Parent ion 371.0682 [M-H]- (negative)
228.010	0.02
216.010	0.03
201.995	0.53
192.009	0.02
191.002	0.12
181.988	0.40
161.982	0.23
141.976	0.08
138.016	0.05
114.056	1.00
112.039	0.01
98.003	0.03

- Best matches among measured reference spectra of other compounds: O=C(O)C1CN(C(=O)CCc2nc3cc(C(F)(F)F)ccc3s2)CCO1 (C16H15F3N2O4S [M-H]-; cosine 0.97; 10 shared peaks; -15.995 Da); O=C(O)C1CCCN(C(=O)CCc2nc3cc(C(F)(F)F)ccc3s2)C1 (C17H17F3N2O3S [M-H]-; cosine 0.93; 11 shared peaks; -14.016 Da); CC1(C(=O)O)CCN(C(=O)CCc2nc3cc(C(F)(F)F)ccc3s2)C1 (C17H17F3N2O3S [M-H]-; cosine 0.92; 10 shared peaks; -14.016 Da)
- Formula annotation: C16H15F3N2O3S
- MS2 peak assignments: 216.010 C9H5F3NS-, 181.988 C8H2F2NS-, 161.982 C8HFNS-, 114.056 C5H8NO2-
- What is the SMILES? O=C(O)C1CCCN1C(=O)CCc1nc2cc(C(F)(F)F)ccc2s1
- What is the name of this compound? (2R)-1-{3-[5-(trifluoromethyl)-1,3-benzothiazol-2-yl]propanoyl}pyrrolidine-2-carboxylic acid
- MS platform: Bruker timsTOF Pro 2
- Energy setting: 60 eV
- Collision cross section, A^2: 185.8
